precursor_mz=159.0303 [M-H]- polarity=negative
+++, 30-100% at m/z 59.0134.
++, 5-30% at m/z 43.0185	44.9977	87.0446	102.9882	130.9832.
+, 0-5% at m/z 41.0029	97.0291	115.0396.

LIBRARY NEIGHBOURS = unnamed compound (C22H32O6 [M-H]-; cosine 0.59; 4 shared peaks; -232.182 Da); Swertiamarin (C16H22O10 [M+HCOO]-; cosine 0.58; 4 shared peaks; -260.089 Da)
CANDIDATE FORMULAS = C6H8O5 (+2.5 ppm), C7H12S2 (-2.9 ppm)
FORMULA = C6H8O5
FRAGMENTS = 115.0396 C5H7O3-, 87.0446 C4H7O2-, 59.0134 C2H3O2-, 44.9977 CHO2-, 43.0185 C2H3O-
CLASS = Keto acids and derivatives / Medium-chain keto acids and derivatives
NP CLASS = Fatty acids; Fatty Acids and Conjugates; Dicarboxylic acids
GROUPS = carboxylic acid, ketone
SMILES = O=C(O)CCCC(=O)C(=O)O
NAME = 2-Oxoadipic acid
INSTRUMENT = Orbitrap ID-X
COLLISION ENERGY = 30% (normalized)
